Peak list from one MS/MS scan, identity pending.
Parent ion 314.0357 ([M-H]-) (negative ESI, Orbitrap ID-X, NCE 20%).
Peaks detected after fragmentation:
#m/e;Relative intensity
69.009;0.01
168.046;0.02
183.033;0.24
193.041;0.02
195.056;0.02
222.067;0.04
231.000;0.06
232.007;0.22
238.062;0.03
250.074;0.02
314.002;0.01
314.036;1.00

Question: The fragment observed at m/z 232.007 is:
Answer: C11H6NO3S-
Question: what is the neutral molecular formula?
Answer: C13H9N5O3S
Question: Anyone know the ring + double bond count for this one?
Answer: 12
Question: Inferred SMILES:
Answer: O=C1Nc2ccc(S(=O)(=O)Nc3ncn[nH]3)c3cccc1c23
